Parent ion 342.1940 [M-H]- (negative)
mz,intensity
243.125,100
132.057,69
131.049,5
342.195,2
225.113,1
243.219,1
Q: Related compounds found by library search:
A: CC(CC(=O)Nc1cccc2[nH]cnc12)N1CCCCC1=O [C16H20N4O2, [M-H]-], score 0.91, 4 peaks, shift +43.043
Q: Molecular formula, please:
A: C18H25N5O2
Q: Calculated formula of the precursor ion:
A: C18H24N5O2-
Q: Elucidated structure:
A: CC(C)CNC(=O)N1CCCC(C(=O)Nc2cccc3[nH]cnc23)C1
Q: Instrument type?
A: Bruker timsTOF Pro 2
Q: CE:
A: stepped 20/40/60 eV
Q: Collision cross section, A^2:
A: 179.2
